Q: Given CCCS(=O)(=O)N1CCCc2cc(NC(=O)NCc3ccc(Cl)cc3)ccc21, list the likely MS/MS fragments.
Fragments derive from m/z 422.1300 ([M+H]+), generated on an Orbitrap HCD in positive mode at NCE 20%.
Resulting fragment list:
147.0913 100.0 | 314.1051 45.3 | 422.1291 42.2 | 315.1126 5.8
